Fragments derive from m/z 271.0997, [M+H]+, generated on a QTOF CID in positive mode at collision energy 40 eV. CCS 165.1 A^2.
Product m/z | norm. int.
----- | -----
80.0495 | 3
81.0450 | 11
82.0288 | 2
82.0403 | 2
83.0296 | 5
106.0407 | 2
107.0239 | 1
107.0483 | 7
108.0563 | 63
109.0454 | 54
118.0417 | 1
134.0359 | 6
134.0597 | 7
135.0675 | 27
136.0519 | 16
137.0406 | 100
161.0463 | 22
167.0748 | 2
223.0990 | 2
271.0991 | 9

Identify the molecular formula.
C14H11FN4O
Precursor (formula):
C14H12FN4O+
Q: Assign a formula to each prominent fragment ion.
161.0463 C7H5N4O+; 137.0406 C8H6FO+; 109.0454 C7H6F+
Which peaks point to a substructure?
109.0454 = fluorobenzyl
Q: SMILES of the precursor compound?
Cc1cc(F)ccc1C(=O)Nc1ccc2nncn2c1
